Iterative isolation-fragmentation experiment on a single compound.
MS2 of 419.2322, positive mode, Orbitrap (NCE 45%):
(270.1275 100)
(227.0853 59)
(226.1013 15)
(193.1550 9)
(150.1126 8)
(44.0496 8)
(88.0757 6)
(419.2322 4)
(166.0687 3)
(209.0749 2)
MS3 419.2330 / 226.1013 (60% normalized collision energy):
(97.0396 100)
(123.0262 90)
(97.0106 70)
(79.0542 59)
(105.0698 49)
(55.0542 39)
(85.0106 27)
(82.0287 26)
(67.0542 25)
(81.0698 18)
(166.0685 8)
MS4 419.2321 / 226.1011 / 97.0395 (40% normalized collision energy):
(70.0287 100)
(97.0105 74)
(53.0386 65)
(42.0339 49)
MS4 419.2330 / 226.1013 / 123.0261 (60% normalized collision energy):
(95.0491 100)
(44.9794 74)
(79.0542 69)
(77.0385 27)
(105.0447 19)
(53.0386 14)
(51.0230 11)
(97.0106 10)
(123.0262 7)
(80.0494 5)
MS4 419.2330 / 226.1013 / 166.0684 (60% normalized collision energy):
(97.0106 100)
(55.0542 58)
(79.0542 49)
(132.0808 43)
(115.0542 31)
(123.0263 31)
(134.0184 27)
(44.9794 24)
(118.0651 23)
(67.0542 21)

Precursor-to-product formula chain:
C18H35N4O5S+, minus C8H19NO4 gives C10H16N3OS+, minus C6H11NS gives C4H5N2O+
C18H35N4O5S+, minus C8H19NO4 gives C10H16N3OS+, minus C3H9N3O gives C7H7S+
C18H35N4O5S+, minus C8H19NO4 gives C10H16N3OS+, minus CH4N2O gives C9H12NS+
Question: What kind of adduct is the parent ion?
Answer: [M+H]+
Question: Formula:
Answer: C18H34N4O5S
Question: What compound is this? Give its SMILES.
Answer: NCCOCCOCCOCCNC(=O)CCCCC1SCC2NC(=O)NC21
Question: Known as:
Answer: Biotin-PEG3-Amine
